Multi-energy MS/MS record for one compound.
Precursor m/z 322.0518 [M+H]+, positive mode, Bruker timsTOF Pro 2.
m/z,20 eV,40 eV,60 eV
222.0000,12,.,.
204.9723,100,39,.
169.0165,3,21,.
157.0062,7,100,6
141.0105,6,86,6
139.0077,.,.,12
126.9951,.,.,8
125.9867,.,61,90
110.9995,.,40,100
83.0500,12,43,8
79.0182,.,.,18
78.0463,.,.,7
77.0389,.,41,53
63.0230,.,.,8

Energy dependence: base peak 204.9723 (C7H6ClO3S+) at low CE -> 110.9995 (C6H4Cl+) at high CE.
1. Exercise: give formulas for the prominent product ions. 222.0000 C7H9ClNO3S+, 204.9723 C7H6ClO3S+, 141.0105 C7H6ClO+, 110.9995 C6H4Cl+, 83.0500 C5H7O+, 79.0182 C5H3O+, 77.0389 C6H5+
2. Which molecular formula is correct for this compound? C12H16ClNO5S
3. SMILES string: C1(O)CC(NS(=O)(=O)c2ccc(OC)c(Cl)c2)CC1O
4. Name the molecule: 3-chloro-N-[(3R,4S)-3,4-dihydroxycyclopentyl]-4-methoxybenzene-1-sulfonamide
